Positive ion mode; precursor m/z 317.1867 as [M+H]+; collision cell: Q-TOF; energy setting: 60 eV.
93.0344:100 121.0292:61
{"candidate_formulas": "C11H24N8OS (+0.1 ppm), C18H24N2O3 (+2.3 ppm), C12H26F2N2O5 (-4.9 ppm), C18H24F4 (-6.3 ppm); 24 CHNOPSFCl formulas within 10 ppm", "formula": "C18H24N2O3", "fragments": "121.0292 C7H5O2+, 93.0344 C6H5O+", "groups": "amide; benzene ring; pyrrolidine; prenyl", "smiles": "CC(C)=CCOc1cccc(C(=O)N2CC(C)C(C(N)=O)C2)c1", "name": "(3S,4S)-4-methyl-1-{3-[(3-methylbut-2-en-1-yl)oxy]benzoyl}pyrrolidine-3-carboxamide"}
